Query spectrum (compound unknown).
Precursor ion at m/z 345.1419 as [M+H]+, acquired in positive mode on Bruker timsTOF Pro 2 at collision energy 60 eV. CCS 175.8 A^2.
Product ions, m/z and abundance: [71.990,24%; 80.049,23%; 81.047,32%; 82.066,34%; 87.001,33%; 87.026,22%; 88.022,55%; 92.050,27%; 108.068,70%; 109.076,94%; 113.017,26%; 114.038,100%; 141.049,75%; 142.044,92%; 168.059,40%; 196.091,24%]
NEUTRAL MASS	344.1341
PRECURSOR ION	C14H25N4O2S2+
FORMULA	C14H24N4O2S2
RDBE	5
SMILES	C1CCC(NS(=O)(=O)C2CCCN(c3nc(CC)ns3)C2)C1
NAME	N-cyclopentyl-1-(3-ethyl-1,2,4-thiadiazol-5-yl)piperidine-3-sulfonamide
